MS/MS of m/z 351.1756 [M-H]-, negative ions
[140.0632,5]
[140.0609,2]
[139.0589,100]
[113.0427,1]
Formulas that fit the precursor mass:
C26H24O (+0.5 ppm), C13H23F3N6O2 (-1.7 ppm), C18H28N2O3S (+2.3 ppm), C16H30FO5P (+3.9 ppm), C13H29ClN6OS (+4.7 ppm); 47 CHNOPSFCl formulas within 10 ppm
Chemical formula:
C18H28N2O3S
Determine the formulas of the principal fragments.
139.0589 C8H11S-
Connectivity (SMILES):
COCCC(=O)N1CCC(NC(=O)c2ccc(C(C)(C)C)s2)CC1
Which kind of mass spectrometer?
Bruker timsTOF Pro 2
Collision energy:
40 eV
CCS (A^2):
200.6
